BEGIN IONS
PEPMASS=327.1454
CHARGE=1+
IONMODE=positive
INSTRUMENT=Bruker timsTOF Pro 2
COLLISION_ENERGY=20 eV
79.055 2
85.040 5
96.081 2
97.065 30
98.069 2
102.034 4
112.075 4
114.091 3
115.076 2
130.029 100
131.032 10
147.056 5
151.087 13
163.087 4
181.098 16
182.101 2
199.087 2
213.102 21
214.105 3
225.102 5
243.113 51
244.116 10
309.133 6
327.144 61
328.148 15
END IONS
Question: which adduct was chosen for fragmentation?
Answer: [M+H]+
Question: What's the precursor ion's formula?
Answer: C17H19N4O3+
Question: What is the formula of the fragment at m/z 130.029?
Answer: C8H4NO+
Question: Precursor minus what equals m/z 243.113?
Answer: C3H4N2O
Question: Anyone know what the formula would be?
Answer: C17H18N4O3
Question: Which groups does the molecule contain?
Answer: amide, nitrile, benzene ring
Question: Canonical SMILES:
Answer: Cc1noc(C(NC(=O)c2cccc(C#N)c2)C2CCOCC2)n1
